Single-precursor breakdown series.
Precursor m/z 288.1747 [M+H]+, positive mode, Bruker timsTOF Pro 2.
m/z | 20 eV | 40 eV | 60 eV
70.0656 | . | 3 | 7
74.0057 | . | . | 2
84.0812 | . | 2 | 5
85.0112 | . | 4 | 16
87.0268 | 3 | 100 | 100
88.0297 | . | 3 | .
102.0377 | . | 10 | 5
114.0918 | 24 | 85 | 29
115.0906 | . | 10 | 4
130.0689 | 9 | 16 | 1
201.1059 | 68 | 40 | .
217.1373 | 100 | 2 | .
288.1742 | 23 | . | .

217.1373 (C10H21N2OS+) is most intense at low collision energy but is overtaken by 87.0268 (C4H7S+) at high collision energy.
fragments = 217.1373 C10H21N2OS+; 201.1059 C9H17N2OS+; 130.0689 C6H12NS+; 114.0918 C6H12NO+; 87.0268 C4H7S+; 85.0112 C4H5S+
formula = C13H25N3O2S
smiles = CCNC(=O)N(CCN1CCOCC1)C1CCSC1
